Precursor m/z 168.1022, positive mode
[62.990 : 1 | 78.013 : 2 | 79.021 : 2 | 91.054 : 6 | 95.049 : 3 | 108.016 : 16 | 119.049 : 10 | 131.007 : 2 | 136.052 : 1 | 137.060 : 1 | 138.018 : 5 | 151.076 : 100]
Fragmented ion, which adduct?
[M+H]+
Candidate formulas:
C9H13NO2 (+1.8 ppm)
Chemical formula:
C9H13NO2
Main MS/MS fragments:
151.076 C9H11O2+; 119.049 C8H7O+; 91.054 C7H7+
What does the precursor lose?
H3N (ammonia) to 151.076
Ring/double-bond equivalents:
4
What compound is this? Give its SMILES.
COc1cc(CCN)ccc1O
Name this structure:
4-(2-Aminoethyl)-2-methoxyphenol
Family-level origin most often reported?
Cactaceae
MS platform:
Orbitrap ID-X
Collision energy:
NCE 20%
